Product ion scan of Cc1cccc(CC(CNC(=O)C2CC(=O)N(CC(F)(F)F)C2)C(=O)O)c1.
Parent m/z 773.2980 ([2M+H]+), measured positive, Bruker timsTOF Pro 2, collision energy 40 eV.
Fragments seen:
159.081 100
211.070 8 C7H10F3N2O2+
369.142 88 C18H20F3N2O3+
387.153 43 C18H22F3N2O4+
